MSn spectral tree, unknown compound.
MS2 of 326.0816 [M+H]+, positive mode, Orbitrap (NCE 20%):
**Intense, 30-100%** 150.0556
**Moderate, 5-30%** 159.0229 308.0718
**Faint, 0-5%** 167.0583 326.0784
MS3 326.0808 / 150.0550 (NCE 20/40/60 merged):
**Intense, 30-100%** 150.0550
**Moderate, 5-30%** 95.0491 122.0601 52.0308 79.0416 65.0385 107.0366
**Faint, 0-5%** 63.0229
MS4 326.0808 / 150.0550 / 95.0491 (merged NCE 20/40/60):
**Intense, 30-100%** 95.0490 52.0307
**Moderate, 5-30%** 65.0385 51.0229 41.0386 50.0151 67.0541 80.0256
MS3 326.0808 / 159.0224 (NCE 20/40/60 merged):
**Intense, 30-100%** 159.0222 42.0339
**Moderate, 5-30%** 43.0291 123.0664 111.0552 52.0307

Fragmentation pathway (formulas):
C13H16N3O5S+, minus C5H8N2O3S gives C8H8NO2+, minus C2HNO gives C6H7O+
C13H16N3O5S+, minus C8H9NO3 gives C5H7N2O2S+
FORMULA	C13H15N3O5S
SMILES	COc1ccc(C(=O)O)c(NS(=O)(=O)c2cn(C)nc2C)c1
